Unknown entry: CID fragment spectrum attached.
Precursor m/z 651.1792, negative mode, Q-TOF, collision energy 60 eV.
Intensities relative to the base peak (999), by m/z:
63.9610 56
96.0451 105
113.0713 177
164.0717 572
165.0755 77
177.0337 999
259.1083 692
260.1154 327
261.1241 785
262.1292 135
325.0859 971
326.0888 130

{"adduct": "[2M-H]-", "neutral_mass": "326.0936", "precursor_ion": "C28H35N4O10S2-", "fragments": "177.0337 C5H9N2O3S-, 164.0717 C9H10NO2-, 113.0713 C5H9N2O-", "formula": "C14H18N2O5S", "smiles": "O=C(O)CC(NC(=O)CN1CCCS1(=O)=O)c1ccccc1"}
